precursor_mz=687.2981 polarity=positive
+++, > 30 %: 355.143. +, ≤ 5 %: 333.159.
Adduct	[2M+Na]+
Formula	C18H21FN2O3
Instrument	Bruker timsTOF Pro 2
Collision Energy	20 eV
Ccs	264.7
